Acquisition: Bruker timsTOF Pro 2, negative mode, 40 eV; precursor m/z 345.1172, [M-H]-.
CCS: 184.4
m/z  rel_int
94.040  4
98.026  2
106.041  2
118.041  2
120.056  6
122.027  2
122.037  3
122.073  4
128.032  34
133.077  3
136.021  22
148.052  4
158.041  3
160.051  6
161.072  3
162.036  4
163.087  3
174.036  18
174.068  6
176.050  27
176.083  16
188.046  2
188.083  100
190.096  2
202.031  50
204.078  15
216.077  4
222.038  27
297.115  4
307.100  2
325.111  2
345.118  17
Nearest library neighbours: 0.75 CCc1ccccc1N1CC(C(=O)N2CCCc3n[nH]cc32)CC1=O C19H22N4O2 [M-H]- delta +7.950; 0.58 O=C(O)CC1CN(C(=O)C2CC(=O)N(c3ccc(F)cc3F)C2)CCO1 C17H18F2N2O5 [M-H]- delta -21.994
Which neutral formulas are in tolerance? C17H16F2N4O2 (+1.0 ppm), C9H20F2N6O4S (+2.9 ppm), C13H25Cl2FN2O3 (+5.3 ppm); 81 CHNOPSFCl formulas within 10 ppm
Formula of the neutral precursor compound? C17H16F2N4O2
Exercise: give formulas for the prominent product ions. 222.038 C11H6F2NO2-; 202.031 C11H5FNO2-; 188.083 C10H10N3O-; 174.036 C10H5FNO-; 128.032 C6H4F2N-
How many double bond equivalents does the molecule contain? 11
Functional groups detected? amide, lactam, benzene ring, pyrazole, aryl fluoride
What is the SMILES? O=C1CC(C(=O)N2CCCc3n[nH]cc32)CN1c1ccc(F)cc1F
